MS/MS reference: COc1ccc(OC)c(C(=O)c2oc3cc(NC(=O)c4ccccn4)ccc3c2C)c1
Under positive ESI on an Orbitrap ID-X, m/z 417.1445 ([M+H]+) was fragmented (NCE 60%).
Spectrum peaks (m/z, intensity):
**big peaks (>30%)** 165.055 [C9H9O3+]
**mid-size peaks (5-30%)** 79.054 [C6H7+] 94.041 [C6H6O+] 95.049 [C6H7O+] 105.044 [C6H5N2+] 109.065 [C7H9O+] 122.036 [C7H6O2+] 125.059 [C7H9O2+] 135.055 168.042
**small peaks (<5%)** 77.038 [C6H5+] 81.070 [C6H9+] 92.025 [C6H4O+] 96.044 105.033 [C7H5O+] 107.049 [C7H7O+] 150.031 [C8H6O3+]
